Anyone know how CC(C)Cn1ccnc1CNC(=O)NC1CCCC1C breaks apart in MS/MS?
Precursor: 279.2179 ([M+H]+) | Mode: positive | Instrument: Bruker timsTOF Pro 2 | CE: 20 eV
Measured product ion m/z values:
180.1141;1.000[C9H14N3O+]  154.1345;0.903[C8H16N3+]  137.1080;0.687[C8H13N2+]  279.2186;0.196[C15H27N4O+]
